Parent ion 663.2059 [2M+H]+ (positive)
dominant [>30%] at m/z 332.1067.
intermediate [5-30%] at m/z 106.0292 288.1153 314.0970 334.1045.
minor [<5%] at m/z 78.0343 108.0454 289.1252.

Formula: C16H17N3O3S
Interpreted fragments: 106.0292 C6H4NO+
Can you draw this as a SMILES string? Cc1nc(C2CCN(C(=O)c3cccnc3)CC2)sc1C(=O)O
Molecule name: 4-methyl-2-[1-(pyridine-3-carbonyl)piperidin-4-yl]-1,3-thiazole-5-carboxylic acid
MS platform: Bruker timsTOF Pro 2
Which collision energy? 20/40/60 eV combined
Collision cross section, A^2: 247.7
